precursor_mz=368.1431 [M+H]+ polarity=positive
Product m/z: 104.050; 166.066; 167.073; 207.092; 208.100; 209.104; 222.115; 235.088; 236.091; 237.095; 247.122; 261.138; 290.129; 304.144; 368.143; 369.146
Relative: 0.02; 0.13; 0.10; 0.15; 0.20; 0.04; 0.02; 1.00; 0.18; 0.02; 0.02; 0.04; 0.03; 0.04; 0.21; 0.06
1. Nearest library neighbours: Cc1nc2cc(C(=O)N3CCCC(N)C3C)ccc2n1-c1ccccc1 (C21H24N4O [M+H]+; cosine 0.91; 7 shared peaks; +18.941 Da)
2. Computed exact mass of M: 367.1354
3. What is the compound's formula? C20H21N3O2S
4. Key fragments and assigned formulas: 235.088 C15H11N2O+, 208.100 C14H12N2+, 207.092 C14H11N2+
5. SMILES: Cc1nc2cc(C(=O)NCC3(S(C)=O)CC3)ccc2n1-c1ccccc1
6. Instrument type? Bruker timsTOF Pro 2
7. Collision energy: 20/40/60 eV combined
8. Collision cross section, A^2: 195.8
